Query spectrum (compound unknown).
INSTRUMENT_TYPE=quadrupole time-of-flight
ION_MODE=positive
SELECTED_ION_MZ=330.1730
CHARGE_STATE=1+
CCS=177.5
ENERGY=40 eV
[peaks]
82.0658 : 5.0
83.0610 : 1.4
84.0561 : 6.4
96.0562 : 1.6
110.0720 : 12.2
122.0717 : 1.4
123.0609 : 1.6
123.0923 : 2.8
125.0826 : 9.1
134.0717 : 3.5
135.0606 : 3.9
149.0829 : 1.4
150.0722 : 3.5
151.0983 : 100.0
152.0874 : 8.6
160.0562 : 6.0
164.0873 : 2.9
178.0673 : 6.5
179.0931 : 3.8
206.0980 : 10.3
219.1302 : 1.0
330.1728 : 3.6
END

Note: [M+H]+ assumed; M = 330.1730 - 1.0073 = 329.1657 Da.
Candidates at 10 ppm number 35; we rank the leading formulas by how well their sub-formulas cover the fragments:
C17H20FN5O +1.6 ppm, 97%
C14H21F2N5O2 -1.8 ppm, 94%
C14H24FN5OS -8.6 ppm, 94%
C12H23N7O2S +7.1 ppm, 83%
C20H19N5 +5.1 ppm, 72%
In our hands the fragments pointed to C17H20FN5O: +1.6 ppm, RDBE 10.
Breaking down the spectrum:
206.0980 C12H13FNO+, loss of C5H8N4
178.0673 C10H9FNO+, loss of C7H12N4
152.0874 C9H11FN+, loss of C8H10N4O
151.0983 C7H11N4+, loss of C10H10FNO
125.0826 C5H9N4+, loss of C12H12FNO
Fragment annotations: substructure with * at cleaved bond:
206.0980 *CC(*)C(=O)N1CCc2cc(F)ccc2C1
178.0673 *C(=O)N1CCc2cc(F)ccc2C1
152.0874 *N1CCc2cc(F)ccc2C1
151.0983 *C1Cn2c(C)nnc2CN1C
Taken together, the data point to c12nnc(C)n1CC(C(=O)N1CCc3cc(F)ccc3C1)N(C)C2 (C17H20FN5O).
